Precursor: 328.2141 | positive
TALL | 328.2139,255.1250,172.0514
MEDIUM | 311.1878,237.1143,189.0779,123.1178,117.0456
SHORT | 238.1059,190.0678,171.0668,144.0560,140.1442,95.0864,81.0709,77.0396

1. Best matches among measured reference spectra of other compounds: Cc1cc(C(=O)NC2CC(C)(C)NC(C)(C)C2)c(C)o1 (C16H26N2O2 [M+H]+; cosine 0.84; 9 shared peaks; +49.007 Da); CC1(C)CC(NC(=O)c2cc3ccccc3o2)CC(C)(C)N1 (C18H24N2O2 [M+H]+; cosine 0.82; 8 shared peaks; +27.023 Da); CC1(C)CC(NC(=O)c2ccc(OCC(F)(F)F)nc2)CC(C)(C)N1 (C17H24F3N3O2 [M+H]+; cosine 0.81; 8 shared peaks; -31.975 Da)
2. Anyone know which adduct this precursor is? [M+H]+
3. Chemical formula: C18H25N5O
4. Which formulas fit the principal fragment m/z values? 255.1250 C14H15N4O+, 189.0779 C9H9N4O+, 172.0514 C9H6N3O+
5. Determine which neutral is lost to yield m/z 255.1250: C4H11N
6. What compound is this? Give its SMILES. CC1(C)CC(NC(=O)c2ncn(-c3ccccc3)n2)CC(C)(C)N1
7. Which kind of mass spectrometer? Bruker timsTOF Pro 2
8. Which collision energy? stepped 20/40/60 eV
9. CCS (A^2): 185.1
